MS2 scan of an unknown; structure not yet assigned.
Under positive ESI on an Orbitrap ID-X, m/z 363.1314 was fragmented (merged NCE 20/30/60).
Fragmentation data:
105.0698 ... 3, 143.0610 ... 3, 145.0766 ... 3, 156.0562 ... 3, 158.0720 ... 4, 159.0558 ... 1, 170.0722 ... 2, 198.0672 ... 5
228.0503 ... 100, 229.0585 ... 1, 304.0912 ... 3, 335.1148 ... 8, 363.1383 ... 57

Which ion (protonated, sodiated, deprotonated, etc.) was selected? [M+Na]+. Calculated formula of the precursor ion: C19H20N2NaO4+. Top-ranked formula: C19H20N2O4. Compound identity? N-(5-methyl-3-isoxazolyl)-5-[(4-propylphenoxy)methyl]-2-furamide. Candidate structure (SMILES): CCCc1ccc(OCc2ccc(C(=O)Nc3cc(C)on3)o2)cc1.
